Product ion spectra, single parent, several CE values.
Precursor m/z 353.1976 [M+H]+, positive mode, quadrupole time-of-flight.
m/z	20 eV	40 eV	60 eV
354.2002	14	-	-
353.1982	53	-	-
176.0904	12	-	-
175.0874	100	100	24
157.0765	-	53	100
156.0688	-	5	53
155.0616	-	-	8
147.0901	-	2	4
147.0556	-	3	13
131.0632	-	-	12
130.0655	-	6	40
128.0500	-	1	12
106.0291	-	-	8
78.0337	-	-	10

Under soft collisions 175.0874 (C10H11N2O+) leads; under hard collisions 157.0765 (C10H9N2+) leads.
FRAGMENTS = 175.0874 C10H11N2O+; 157.0765 C10H9N2+; 156.0688 C10H8N2+; 147.0556 C8H7N2O+; 130.0655 C9H8N+; 128.0500 C9H6N+
FORMULA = C20H24N4O2
SMILES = c1cnc(N2CCCC2)c(C(=O)N2CCC(OCc3ccncc3)C2)c1
NAME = 3-{3-[(pyridin-4-yl)methoxy]pyrrolidine-1-carbonyl}-2-(pyrrolidin-1-yl)pyridine
